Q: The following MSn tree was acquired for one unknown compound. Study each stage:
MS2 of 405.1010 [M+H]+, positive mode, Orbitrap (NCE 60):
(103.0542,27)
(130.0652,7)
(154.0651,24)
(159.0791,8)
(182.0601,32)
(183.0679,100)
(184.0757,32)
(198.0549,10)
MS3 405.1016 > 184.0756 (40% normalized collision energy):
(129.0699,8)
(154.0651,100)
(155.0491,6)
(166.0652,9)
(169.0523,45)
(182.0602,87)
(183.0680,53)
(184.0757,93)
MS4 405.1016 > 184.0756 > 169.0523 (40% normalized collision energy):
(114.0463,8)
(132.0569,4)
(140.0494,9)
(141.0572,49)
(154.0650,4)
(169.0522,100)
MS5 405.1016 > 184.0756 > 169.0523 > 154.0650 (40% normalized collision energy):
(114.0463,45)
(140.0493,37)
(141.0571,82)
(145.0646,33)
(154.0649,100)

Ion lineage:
C21H17N4O3S+ -(C9H7N3O2S)-> C12H10NO+ -(CH3)-> C11H7NO+
Composition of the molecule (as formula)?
C21H16N4O3S
Deduced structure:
CN1C(=O)c2cccc3c(S(=O)(=O)Nc4cc(-c5ccccc5)[nH]n4)ccc1c23
